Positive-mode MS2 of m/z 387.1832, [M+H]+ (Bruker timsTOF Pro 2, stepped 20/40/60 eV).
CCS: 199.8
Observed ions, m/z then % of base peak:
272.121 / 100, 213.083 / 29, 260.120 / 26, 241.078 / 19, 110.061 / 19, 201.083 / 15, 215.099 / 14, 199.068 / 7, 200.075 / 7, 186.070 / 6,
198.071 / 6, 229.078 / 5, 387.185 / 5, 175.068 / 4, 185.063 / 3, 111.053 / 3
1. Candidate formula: C20H23FN4O3
2. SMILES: Fc1ccc(-n2cc(C3C(CNC(=O)C4CCCO4)CC(=O)N3C)cn2)cc1
